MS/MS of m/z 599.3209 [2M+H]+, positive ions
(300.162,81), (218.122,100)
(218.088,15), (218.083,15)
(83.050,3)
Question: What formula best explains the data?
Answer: C15H25NO3S
Question: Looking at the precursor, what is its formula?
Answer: C30H51N2O6S2+
Question: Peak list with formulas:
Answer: 300.162 C15H26NO3S+, 218.122 C10H20NO2S+, 218.083 C9H16NO3S+, 83.050 C5H7O+
Question: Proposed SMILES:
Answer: C=CCCC(=O)N(C1CCCCC1)C1CCS(=O)(=O)C1
Question: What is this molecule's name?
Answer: N-cyclohexyl-N-(1,1-dioxo-1lambda6-thiolan-3-yl)pent-4-enamide
Question: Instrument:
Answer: Bruker timsTOF Pro 2
Question: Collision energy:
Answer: 40 eV
Question: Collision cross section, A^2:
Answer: 243.3
